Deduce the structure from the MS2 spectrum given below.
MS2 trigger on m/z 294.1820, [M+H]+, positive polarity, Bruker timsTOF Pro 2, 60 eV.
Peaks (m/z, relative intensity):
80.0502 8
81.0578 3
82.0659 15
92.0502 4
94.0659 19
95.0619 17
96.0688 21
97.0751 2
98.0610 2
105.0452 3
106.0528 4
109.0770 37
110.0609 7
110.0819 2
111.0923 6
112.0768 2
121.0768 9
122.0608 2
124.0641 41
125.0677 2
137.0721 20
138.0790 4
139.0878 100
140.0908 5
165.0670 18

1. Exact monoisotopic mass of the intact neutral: 293.1739
2. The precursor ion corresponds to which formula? C15H24N3O3+
3. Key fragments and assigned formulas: 165.0670 C8H9N2O2+, 139.0878 C7H11N2O+, 137.0721 C7H9N2O+, 124.0641 C6H8N2O+, 109.0770 C6H9N2+, 96.0688 C5H8N2+, 95.0619 C5H7N2+, 94.0659 C6H8N+
4. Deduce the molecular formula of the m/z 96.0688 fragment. C5H8N2+
5. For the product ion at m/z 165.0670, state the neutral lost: C7H15NO
6. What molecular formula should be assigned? C15H23N3O3
7. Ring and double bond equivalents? 6
8. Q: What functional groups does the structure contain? urea, pyridine
9. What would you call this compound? 1-(1,4-dimethyl-2-oxo-1,2-dihydropyridin-3-yl)-3-[1-(oxolan-2-yl)propyl]urea
10. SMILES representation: CCC(NC(=O)Nc1c(C)ccn(C)c1=O)C1CCCO1
